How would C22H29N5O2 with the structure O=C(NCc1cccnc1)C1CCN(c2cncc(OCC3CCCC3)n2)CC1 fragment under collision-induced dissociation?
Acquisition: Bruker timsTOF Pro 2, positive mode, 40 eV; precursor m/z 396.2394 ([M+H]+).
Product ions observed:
92.0503  2 <C6H6N+>, 109.0764  10 <C6H9N2+>, 124.0508  38 <C5H6N3O+>, 150.0660  3 <C7H8N3O+>, 178.0982  56 <C9H12N3O+>, 188.0814  2 <C10H10N3O+>, 206.0931  100 <C10H12N3O2+>, 314.1617  22 <C16H20N5O2+>
CCS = 194.3
